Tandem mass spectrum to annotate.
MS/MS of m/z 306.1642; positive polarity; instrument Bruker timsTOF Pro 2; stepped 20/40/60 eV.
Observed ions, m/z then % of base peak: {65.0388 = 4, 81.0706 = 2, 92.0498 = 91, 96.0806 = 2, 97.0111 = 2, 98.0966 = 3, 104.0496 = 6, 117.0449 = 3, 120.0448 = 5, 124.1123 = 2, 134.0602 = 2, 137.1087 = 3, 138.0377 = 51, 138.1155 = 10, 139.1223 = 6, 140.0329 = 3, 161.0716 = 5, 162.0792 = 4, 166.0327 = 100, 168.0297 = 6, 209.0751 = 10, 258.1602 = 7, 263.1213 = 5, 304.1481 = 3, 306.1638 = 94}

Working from [M+H]+: M = 306.1642 - 1.0073 = 305.1569 Da.
Within 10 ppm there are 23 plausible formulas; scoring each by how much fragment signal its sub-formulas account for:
C13H24FN3O2S -1.3 ppm, 54%
C16H23N3OS +2.4 ppm, 95%
C9H20FN9S +7.5 ppm, 56%
Final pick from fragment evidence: C16H23N3OS, at +2.4 ppm, RDBE 7.
Candidate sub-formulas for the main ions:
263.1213 C14H19N2OS+, loss of C2H5N
258.1602 C15H20N3O+, loss of methanethiol (CH4S)
209.0751 C10H13N2OS+, loss of C6H11N
166.0327 C8H8NOS+, loss of C8H16N2
139.1223 C8H15N2+, loss of C8H9NOS
138.1155 C8H14N2+, loss of C8H10NOS
138.0377 C7H8NS+, loss of C9H16N2O
104.0496 C7H6N+, loss of C9H18N2OS
92.0498 C6H6N+, loss of C10H18N2OS
Here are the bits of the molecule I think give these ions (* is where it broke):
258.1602 *Cc1cccnc1C(=O)N1CCN2CCCCC2C1
166.0327 *C(=O)c1ncccc1CSC
139.1223 *N1CCN2CCCCC2C1
138.1155 *N1CCN2CCCCC2C1
Record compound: 3-[(methylsulfanyl)methyl]-2-{octahydro-1H-pyrido[1,2-a]pyrazine-2-carbonyl}pyridine [C16H23N3OS] CSCc1cccnc1C(=O)N1CCN2CCCCC2C1
